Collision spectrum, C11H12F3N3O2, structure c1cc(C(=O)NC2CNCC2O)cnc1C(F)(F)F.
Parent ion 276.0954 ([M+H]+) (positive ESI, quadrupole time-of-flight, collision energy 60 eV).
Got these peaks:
m/z        intensità
174.0174   81
146.0220   999
126.0157   355
119.0108   33
96.0254    279
76.0192    26
75.0060    59
Ion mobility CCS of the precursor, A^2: 165.1
